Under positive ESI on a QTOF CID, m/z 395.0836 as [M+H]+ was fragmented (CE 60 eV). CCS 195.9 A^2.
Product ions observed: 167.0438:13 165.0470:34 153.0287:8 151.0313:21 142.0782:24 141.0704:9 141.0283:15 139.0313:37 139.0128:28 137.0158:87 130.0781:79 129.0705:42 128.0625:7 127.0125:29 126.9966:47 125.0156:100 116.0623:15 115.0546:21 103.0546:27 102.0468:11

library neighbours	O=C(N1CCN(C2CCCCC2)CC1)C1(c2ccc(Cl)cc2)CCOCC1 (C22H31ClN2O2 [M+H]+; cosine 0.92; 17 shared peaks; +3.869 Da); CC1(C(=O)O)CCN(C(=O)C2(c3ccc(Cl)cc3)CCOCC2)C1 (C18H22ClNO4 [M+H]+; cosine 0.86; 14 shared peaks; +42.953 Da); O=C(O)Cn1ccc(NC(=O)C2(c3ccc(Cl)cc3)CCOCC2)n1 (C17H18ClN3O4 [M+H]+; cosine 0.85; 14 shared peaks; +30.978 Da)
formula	C18H19ClN2O4S
fragments	137.0158 C8H6Cl+; 130.0781 C10H10+; 129.0705 C10H9+; 126.9966 C4H3N2OS+; 125.0156 C7H6Cl+
diagnostic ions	125.0156 = chlorobenzyl
smiles	O=C(Nc1nc(C(=O)OCC)cs1)C1(c2ccc(Cl)cc2)CCOCC1
